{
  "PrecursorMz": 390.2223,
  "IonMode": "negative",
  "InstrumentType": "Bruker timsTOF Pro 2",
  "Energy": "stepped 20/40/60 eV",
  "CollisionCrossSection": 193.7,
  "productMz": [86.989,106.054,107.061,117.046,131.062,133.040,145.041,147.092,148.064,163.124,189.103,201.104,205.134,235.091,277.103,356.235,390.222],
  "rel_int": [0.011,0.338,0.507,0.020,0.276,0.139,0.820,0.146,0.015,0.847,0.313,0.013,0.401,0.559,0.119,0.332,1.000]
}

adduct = [M-H]-
formula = C21H33N3O2S
fragments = 235.091 C12H15N2OS-, 205.134 C12H17N2O-, 189.103 C11H13N2O-, 163.124 C10H15N2-, 145.041 C8H5N2O-, 131.062 C8H7N2-, 107.061 C6H7N2-, 106.054 C6H6N2-
smiles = CN(C(=O)CSCC(=O)Nc1ccccc1NC(C)(C)C)C1CCCCC1
